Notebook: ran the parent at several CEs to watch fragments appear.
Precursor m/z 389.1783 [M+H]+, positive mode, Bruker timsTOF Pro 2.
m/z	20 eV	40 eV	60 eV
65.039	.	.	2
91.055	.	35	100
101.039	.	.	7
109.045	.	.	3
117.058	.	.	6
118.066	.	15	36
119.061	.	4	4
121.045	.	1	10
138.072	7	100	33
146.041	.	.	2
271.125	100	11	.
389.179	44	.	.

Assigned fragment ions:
271.125 C16H16FN2O+; 138.072 C8H9FN+; 121.045 C8H6F+
So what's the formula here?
C23H21FN4O
Compound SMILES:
O=C(NCc1ccccc1)NC(Cn1cnc2ccccc21)c1ccc(F)cc1
Identify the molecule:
3-[2-(1H-1,3-benzodiazol-1-yl)-1-(4-fluorophenyl)ethyl]-1-benzylurea
